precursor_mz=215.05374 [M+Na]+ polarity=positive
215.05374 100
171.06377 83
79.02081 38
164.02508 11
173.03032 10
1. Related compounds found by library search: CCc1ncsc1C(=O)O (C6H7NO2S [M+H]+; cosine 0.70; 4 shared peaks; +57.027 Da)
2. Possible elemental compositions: C8H8N4O2 (-1.1 ppm), C8H16OS2 (+1.4 ppm)
3. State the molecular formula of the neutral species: C8H8N4O2
4. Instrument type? Orbitrap ID-X
5. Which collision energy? NCE 20
